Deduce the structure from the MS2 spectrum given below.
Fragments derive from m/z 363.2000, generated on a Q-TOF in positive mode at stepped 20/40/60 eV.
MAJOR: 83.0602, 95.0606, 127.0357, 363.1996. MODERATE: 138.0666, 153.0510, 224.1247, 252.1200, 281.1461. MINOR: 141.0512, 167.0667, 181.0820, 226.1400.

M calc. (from [M+H]+): 363.2000 - 1.0073 = 362.1927 Da
Taking C19H24F2N4O from the 47 candidates at 10 ppm (+2.5 ppm error, RDBE 9).
Fragment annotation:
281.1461 C15H19F2N2O+, loss of C4H6N2
252.1200 C14H16F2NO+, loss of C5H9N3
226.1400 C13H18F2N+, loss of C6H7N3O
224.1247 C13H16F2N+, loss of C6H9N3O
153.0510 C9H7F2+, loss of C10H18N4O
138.0666 C6H8N3O+, loss of C13H17F2N
127.0357 C7H5F2+, loss of C12H20N4O
95.0606 C5H7N2+, loss of C14H18F2N2O
83.0602 C4H7N2+, loss of C15H18F2N2O
Candidate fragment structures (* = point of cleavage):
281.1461 *CNC(=O)N1CCC(CCc2ccc(F)cc2F)CC1
252.1200 *C(=O)N1CCC(CCc2ccc(F)cc2F)CC1
226.1400 *N1CCC(CCc2ccc(F)cc2F)CC1
224.1247 *N1CCC(CCc2ccc(F)cc2F)CC1
Verdict: 4-[2-(2,4-difluorophenyl)ethyl]-N-[(1-methyl-1H-pyrazol-4-yl)methyl]piperidine-1-carboxamide, formula C19H24F2N4O, SMILES Cn1cc(CNC(=O)N2CCC(CCc3ccc(F)cc3F)CC2)cn1.
